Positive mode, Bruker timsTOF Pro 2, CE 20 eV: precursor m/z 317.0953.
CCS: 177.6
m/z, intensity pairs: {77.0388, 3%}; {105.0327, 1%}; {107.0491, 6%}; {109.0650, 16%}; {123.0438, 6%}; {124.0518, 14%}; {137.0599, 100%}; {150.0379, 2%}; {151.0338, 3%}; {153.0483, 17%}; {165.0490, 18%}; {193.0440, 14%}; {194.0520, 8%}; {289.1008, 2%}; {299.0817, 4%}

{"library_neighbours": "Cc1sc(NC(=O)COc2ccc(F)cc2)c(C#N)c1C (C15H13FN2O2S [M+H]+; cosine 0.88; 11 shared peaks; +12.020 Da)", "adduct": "[M+H]+", "formula": "C16H16N2O3S", "precursor_ion": "C16H17N2O3S+", "fragments": "165.0490 C8H9N2S+; 153.0483 C7H9N2S+; 137.0599 C8H9O2+", "diagnostic_ions": "77.0388 = phenyl", "smiles": "Cc1sc(NC(=O)COc2ccc(OC)cc2)c(C#N)c1C", "name": "N-(3-cyano-4,5-dimethylthiophen-2-yl)-2-(4-methoxyphenoxy)acetamide"}
